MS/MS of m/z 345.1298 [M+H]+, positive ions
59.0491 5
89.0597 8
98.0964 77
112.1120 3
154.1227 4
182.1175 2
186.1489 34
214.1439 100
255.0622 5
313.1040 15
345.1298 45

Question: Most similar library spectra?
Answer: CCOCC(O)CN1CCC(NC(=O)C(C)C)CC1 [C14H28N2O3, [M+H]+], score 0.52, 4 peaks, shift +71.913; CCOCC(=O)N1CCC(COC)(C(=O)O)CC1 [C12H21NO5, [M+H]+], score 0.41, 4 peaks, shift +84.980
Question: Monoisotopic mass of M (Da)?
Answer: 344.1228
Question: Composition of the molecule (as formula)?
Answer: C15H24N2O3S2
Question: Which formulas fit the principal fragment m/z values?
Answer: 214.1439 C11H20NO3+, 186.1489 C10H20NO2+, 98.0964 C6H12N+
Question: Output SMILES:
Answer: S(CC1CCN(C(=O)C(COC)OC)CC1)c1nc(C)cs1
Question: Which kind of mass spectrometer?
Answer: Orbitrap ID-X
Question: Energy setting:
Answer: NCE 20
